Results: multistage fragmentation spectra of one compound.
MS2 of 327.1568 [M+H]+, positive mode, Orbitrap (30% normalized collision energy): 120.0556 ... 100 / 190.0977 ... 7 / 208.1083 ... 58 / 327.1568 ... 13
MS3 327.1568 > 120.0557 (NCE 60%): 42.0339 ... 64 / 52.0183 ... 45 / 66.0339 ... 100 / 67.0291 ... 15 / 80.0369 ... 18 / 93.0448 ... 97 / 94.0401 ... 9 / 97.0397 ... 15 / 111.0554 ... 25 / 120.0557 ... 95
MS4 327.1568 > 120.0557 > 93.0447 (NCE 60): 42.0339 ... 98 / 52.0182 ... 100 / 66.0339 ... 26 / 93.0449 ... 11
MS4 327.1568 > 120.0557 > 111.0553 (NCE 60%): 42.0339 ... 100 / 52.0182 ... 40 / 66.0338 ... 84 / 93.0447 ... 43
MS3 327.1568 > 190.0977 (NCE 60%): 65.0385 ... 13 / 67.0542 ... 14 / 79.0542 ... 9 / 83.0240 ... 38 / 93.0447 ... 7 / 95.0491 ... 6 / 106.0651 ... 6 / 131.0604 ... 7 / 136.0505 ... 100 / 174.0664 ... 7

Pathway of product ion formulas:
C16H19N6O2+ -(C10H13N3O2)-> C6H6N3+ -(CHN)-> C5H5N2+
C16H19N6O2+ -(C6H7N3O)-> C10H12N3O+
Formula	C16H18N6O2
Smiles	Cn1nc(C2CCCOC2)cc1NC(=O)c1nccn2ccnc12
